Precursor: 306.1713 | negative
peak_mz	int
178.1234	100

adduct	[M-H]-
formula	C17H25NO4
smiles	O=C(O)C1(O)CCN(C(=O)C23CC4CC(CC(C4)C2)C3)CC1
instrument	Bruker timsTOF Pro 2
collision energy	60 eV
ccs	180.6
